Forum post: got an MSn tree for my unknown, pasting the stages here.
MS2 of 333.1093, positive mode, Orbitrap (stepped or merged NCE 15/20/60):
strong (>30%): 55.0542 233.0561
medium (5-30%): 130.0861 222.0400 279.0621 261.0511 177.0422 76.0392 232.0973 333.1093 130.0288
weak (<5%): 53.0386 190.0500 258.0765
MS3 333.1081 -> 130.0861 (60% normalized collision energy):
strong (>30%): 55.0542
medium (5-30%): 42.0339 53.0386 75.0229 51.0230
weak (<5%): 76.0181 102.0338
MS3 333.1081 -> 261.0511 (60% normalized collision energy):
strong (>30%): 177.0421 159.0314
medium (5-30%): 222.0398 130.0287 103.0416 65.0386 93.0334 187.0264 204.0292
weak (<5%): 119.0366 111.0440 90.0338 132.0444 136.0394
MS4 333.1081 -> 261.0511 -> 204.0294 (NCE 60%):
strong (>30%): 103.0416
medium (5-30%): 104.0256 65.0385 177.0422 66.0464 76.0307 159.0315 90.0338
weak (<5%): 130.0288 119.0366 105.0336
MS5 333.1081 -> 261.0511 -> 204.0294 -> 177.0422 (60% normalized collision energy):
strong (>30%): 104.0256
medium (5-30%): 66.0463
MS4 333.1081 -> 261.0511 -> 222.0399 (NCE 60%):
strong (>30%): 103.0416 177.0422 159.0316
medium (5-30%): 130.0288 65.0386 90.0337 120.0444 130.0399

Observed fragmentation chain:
C16H17N2O6+ -(C4H8O)-> C12H9N2O5+ -(C2H3NO)-> C10H6NO4+
C16H17N2O6+ -(C4H8O)-> C12H9N2O5+ -(C2HN)-> C10H8NO5+
Q: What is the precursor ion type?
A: [M+H]+
Q: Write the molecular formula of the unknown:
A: C16H16N2O6
Q: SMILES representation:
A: O=C(O)CNC(=O)c1c(O)c2ccccc2n(OCC2CC2)c1=O
Q: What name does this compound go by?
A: Desidustat
